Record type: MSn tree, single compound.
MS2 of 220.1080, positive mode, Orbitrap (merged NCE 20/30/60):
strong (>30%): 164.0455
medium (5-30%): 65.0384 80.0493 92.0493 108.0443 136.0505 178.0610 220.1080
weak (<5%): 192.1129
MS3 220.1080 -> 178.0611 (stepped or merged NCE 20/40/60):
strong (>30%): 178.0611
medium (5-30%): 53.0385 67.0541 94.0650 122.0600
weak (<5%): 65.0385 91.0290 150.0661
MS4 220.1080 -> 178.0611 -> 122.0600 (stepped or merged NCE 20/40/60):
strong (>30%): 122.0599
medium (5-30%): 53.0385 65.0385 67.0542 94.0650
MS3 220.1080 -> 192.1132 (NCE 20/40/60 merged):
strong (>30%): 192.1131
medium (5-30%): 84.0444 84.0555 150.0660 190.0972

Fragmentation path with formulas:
C11H14N3O2+ -(C3H6)-> C8H8N3O2+ -(CN2O)-> C7H8NO+
C11H14N3O2+ -(CO)-> C10H14N3O+
adduct	[M+H]+
formula	C11H13N3O2
smiles	C(C)(CC)n1ncc2cc(C(=O)O)cnc21
